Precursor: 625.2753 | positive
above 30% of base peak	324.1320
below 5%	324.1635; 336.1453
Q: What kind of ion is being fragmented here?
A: [2M+Na]+
Q: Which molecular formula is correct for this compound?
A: C16H19N3O3
Q: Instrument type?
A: Bruker timsTOF Pro 2
Q: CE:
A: 40 eV
Q: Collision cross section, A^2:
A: 237.1
